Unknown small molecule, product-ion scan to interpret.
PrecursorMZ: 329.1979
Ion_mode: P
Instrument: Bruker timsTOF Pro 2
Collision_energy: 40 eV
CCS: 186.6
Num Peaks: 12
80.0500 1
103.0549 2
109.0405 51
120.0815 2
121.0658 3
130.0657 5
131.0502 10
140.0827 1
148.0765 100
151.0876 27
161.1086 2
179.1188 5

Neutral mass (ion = [M+H]+): 329.1979 - 1.0073 = 328.1906 Da.
10 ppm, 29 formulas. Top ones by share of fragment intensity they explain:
C15H25FN4O3 -1.4 ppm, 93%
C18H24N4O2 +2.1 ppm, 100%
C13H25ClN8 +4.7 ppm, 97%
C10H29ClN8S -5.5 ppm, 94%
C11H21FN10O +6.8 ppm, 100%
Parsimony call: C18H24N4O2 (+2.1 ppm, RDBE 9) beats C11H21FN10O, which covers the fragments equally but needs more heteroatom kinds.
Interpreting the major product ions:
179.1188 C10H15N2O+, loss of C8H10N2O
151.0876 C8H11N2O+, loss of C10H14N2O
148.0765 C9H10NO+, loss of C9H15N3O
131.0502 C9H7O+, loss of C9H18N4O
109.0405 C5H5N2O+, loss of C13H20N2O
Pieces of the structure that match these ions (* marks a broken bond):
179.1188 *N(C)C1CCOC1c1cccnc1
151.0876 *C(=O)c1cnn(C(C)C)c1C
148.0765 *C1CCOC1c1cccnc1
109.0405 *C(=O)c1cnn(*)c1C
Spectrum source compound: Cc1c(C(=O)N(C)C2CCOC2c2cccnc2)cnn1C(C)C, C18H24N4O2.
